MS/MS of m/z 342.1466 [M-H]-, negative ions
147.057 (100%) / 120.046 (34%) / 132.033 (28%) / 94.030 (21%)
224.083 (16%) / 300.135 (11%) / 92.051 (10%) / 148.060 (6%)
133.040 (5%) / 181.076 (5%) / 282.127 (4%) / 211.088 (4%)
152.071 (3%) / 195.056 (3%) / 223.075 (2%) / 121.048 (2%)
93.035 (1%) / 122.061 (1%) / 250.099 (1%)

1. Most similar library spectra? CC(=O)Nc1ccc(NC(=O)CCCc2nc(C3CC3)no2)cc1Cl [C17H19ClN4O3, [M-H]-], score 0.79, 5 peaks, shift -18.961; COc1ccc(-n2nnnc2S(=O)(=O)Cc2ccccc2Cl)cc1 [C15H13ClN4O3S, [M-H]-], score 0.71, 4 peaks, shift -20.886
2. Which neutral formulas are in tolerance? C9H23FN7O4P (+1.6 ppm), C18H21N3O4 (+2.0 ppm), C12H30N3O2PS2 (+6.3 ppm), C11H26FN5O2S2 (+7.8 ppm), C16H20F3N3O2 (+9.1 ppm); 50 CHNOPSFCl formulas within 10 ppm
3. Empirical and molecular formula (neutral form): C18H21N3O4
4. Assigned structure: COCCn1cc(C(=O)Nc2ccccc2N(C)C(C)=O)ccc1=O
5. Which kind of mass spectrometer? Bruker timsTOF Pro 2
6. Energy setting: 40 eV
7. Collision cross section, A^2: 180.8
